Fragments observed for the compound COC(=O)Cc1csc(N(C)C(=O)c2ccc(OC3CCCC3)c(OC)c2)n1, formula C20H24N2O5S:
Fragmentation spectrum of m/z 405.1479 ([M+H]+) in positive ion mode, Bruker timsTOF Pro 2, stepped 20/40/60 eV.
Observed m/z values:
108.0215 (4), 123.0449 (14, C7H7O2+), 151.0402 (100, C8H7O3+), 219.1029 (29, C13H15O3+), 405.1485 (20, C20H25N2O5S+)
CCS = 205.7
